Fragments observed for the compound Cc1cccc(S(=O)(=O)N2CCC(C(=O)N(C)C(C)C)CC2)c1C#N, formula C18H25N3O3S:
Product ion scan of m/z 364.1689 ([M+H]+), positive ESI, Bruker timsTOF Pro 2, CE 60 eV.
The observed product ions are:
72.081	165	C4H10N+
82.065	262	C5H8N+
86.060	134	C4H8NO+
89.039	261	C7H5+
116.050	999	C8H6N+
128.107	123	C7H14NO+
144.056	123
180.012	137	C8H6NO2S+
CCS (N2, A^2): 185.1
